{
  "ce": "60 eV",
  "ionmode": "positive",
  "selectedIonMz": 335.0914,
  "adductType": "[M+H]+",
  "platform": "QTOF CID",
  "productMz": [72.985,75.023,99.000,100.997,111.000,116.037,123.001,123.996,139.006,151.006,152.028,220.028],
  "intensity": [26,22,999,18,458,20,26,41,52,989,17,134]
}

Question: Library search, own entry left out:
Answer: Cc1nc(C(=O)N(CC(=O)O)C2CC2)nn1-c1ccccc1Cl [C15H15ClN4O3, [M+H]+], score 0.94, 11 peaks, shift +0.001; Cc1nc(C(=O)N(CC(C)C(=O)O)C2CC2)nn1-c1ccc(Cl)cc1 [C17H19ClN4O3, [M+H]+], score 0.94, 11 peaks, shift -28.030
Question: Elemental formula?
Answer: C15H15ClN4O3
Question: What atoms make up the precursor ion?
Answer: C15H16ClN4O3+
Question: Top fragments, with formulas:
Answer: 220.028 C10H7ClN3O+; 111.000 C6H4Cl+
Question: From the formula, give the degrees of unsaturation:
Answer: 10
Question: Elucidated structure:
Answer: Cc1nc(C(=O)N(CC(=O)O)C2CC2)nn1-c1ccc(Cl)cc1
